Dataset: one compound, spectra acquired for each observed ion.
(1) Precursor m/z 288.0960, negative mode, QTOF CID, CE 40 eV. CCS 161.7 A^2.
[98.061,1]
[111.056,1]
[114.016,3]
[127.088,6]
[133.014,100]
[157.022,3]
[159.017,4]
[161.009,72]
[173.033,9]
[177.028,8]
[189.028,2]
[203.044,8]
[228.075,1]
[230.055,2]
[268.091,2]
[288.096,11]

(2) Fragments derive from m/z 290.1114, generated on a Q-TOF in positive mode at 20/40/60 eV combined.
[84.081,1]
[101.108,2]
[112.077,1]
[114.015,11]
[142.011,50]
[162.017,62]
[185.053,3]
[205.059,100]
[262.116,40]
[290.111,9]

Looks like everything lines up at 289.1033 from 288.0960 as [M-H]-, 289.1041 from 290.1114 as [M+H]+ neutral.
Question: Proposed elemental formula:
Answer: C12H14F3N3O2
Question: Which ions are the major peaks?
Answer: from the [M+H]+ precursor, 262.116 C11H15F3N3O+, 205.059 C8H8F3N2O+, 162.017 C6H3F3NO+, 114.015 C5H2F2N+
Question: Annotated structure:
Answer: c1c(C(=O)N2CCNC(=O)C2(C)C)c[nH]c1C(F)(F)F
